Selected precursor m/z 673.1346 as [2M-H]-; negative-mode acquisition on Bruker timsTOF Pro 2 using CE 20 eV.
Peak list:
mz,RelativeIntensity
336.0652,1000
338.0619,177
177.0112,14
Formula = C16H16ClNO5
Smiles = O(C)CCN(CC(=O)O)C(=O)c1ccc(-c2ccccc2Cl)o1
